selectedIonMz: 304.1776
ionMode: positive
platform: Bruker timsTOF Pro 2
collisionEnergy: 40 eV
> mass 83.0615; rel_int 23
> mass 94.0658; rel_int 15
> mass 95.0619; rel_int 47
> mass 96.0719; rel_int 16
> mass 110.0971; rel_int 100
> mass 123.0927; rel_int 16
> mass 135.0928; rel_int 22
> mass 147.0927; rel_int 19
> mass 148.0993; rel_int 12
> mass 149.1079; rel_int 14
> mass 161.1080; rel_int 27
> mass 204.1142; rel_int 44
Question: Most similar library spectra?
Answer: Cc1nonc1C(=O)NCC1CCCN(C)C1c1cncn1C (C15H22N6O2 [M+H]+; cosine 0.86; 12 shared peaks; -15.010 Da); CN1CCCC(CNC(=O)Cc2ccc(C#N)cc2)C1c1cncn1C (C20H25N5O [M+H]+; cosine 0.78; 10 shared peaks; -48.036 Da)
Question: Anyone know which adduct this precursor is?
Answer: [M+H]+
Question: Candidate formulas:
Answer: C15H21N5O2 (+2.6 ppm), C15H29NOS2 (+4.2 ppm), C12H25ClF3N3 (+4.7 ppm), C10H21F4N5O (+6.9 ppm), C14H25NO6 (+7.0 ppm); 14 CHNOPSFCl formulas within 10 ppm
Question: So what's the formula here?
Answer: C15H21N5O2
Question: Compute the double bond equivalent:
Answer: 8
Question: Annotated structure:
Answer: CN1CCCC(CNC(=O)c2ccon2)C1c1cncn1C
